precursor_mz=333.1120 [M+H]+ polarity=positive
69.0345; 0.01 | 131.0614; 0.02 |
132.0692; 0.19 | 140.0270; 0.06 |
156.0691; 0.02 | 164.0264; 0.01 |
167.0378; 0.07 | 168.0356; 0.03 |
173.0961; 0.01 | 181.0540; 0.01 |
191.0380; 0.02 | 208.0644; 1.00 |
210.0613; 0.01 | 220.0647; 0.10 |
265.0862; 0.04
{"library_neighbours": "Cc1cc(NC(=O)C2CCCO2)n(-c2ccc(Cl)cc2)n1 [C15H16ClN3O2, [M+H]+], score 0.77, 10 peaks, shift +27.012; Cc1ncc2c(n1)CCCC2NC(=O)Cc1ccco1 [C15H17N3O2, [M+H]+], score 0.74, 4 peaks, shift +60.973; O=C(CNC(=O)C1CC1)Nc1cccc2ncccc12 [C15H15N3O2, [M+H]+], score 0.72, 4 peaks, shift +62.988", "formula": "C16H17ClN4O2", "fragments": "265.0862 C12H14ClN4O+; 220.0647 C11H11ClN3+; 208.0644 C10H11ClN3+", "groups": "amide; benzene ring; pyrazole; aryl chloride", "smiles": "Cc1cc(NC(=O)CNC(=O)C2CC2)n(-c2cccc(Cl)c2)n1", "name": "N-[1-(3-chlorophenyl)-3-methyl-1H-pyrazol-5-yl]-2-(cyclopropylformamido)acetamide", "instrument": "Bruker timsTOF Pro 2", "collision_energy": "40 eV", "ccs": "174.9"}
